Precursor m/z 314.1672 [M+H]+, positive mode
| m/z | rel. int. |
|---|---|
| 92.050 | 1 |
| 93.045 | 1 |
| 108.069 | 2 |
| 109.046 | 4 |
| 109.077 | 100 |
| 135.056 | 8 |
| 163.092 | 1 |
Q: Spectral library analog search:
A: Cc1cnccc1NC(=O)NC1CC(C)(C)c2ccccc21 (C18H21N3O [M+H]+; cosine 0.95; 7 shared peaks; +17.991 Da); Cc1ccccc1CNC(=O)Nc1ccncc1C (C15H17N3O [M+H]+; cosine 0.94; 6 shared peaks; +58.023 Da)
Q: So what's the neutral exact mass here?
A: 313.1590
Q: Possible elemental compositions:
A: C12H28ClN3O2S (+2.7 ppm), C18H20FN3O (+2.8 ppm), C8H18F3N9O (+4.1 ppm), C13H29ClNO3P (+8.2 ppm); 27 CHNOPSFCl formulas within 10 ppm
Q: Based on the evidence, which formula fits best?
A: C18H20FN3O
Q: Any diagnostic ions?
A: 109.046 = fluorobenzyl
Q: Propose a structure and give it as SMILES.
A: Cc1cnccc1NC(=O)NC1(c2ccc(F)cc2)CCCC1
Q: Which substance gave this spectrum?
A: 3-[1-(4-fluorophenyl)cyclopentyl]-1-(3-methylpyridin-4-yl)urea
Q: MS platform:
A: Bruker timsTOF Pro 2
Q: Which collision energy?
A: 40 eV
Q: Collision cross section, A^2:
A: 174.4
